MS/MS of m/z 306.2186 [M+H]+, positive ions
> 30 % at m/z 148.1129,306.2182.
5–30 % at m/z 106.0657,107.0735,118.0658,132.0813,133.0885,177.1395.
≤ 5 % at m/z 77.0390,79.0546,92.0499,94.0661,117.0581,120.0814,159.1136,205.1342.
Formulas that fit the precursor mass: C17H27N3O2 (+3.3 ppm), C12H28ClN7 (+6.1 ppm), C14H31N3O2S (-7.8 ppm), C10H24FN9O (+8.3 ppm); 10 CHNOPSFCl formulas within 10 ppm. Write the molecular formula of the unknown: C17H27N3O2. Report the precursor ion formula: C17H28N3O2+. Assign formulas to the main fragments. 205.1342 C12H17N2O+; 177.1395 C11H17N2+; 148.1129 C10H14N+; 133.0885 C9H11N+; 132.0813 C9H10N+; 118.0658 C8H8N+; 107.0735 C7H9N+; 106.0657 C7H8N+. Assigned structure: Cc1cccnc1C(NCC(=O)NC1CCOCC1)C(C)C. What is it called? 2-{[2-methyl-1-(3-methylpyridin-2-yl)propyl]amino}-N-(oxan-4-yl)acetamide. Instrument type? Bruker timsTOF Pro 2. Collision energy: 20/40/60 eV combined. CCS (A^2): 181.3.
